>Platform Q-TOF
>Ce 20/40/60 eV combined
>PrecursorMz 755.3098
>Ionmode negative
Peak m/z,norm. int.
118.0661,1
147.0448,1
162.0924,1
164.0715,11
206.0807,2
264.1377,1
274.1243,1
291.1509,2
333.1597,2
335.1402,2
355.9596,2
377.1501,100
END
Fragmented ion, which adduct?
[2M-H]-
Molecular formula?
C22H22N2O4
Main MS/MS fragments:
377.1501 C22H21N2O4-; 164.0715 C9H10NO2-
Report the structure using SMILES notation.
c12ccccc1C(CC(=O)NC(Cc1ccccc1)C(=O)O)N(C(C)=O)C=C2
